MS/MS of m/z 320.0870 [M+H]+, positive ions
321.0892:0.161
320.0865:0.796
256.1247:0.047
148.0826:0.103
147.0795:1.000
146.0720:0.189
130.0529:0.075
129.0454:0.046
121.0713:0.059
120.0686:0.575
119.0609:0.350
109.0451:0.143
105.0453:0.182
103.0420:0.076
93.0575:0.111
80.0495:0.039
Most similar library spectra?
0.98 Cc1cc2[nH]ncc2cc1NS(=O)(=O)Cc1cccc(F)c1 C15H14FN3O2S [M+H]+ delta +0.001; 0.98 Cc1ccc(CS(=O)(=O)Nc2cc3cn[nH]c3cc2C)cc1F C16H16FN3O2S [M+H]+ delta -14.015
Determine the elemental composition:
C15H14FN3O2S
Assign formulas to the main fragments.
130.0529 C8H6N2+; 119.0609 C7H7N2+; 109.0451 C7H6F+
What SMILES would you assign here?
Cc1cc2[nH]ncc2cc1NS(=O)(=O)Cc1ccc(F)cc1
MS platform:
Bruker timsTOF Pro 2
CE:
stepped 20/40/60 eV
Collision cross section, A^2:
173.1
